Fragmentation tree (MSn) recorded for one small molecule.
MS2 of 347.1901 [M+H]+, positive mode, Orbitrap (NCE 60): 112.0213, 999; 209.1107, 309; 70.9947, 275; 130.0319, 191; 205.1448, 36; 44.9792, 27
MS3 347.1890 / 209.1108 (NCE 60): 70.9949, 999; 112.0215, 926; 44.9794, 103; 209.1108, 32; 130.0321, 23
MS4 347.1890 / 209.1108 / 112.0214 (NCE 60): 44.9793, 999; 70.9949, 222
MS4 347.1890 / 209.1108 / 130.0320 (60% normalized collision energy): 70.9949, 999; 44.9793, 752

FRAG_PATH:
C18H27N4OS+, minus C7H10N2O gives C11H17N2S+, minus C6H11N gives C5H6NS+
1. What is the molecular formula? C18H26N4OS
2. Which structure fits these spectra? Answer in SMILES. Cc1nc(C)c(C)c(OCC2CCN(Cc3csc(C)n3)CC2)n1
